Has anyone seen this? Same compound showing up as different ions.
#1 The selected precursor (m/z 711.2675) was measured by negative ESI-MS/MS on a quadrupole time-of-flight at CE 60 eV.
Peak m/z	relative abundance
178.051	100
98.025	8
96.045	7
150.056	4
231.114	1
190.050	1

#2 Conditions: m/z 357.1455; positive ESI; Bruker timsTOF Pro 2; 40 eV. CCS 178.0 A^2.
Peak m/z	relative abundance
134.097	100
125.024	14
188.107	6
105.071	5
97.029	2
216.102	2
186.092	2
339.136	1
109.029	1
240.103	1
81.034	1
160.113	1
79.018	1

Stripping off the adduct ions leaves 356.1374 from 711.2675 as [2M-H]-, 356.1382 from 357.1455 as [M+H]+.
1. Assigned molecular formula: C19H20N2O5
2. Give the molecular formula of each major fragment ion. from the [M+H]+ precursor, 188.107 C12H14NO+; 134.097 C9H12N+; 125.024 C6H5O3+; 105.071 C8H9+
3. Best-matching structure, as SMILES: Cc1cccc(N2CC(C(=O)NCc3ccc(C(=O)O)o3)CC2=O)c1C
